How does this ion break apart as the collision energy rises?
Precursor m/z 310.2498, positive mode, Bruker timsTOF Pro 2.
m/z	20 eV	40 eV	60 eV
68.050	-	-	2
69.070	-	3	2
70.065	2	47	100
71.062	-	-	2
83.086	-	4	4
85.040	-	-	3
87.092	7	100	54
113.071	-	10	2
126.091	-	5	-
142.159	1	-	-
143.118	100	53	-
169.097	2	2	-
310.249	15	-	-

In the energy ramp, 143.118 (C7H15N2O+) starts as the base peak and 70.065 (C4H8N+) ends as it.
1. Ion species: [M+H]+
2. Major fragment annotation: 143.118 C7H15N2O+, 113.071 C5H9N2O+, 87.092 C4H11N2+, 70.065 C4H8N+
3. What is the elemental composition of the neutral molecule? C17H31N3O2
4. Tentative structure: CCC(=O)N1CCC(NC(=O)NC(C)CC2CCCCC2)C1
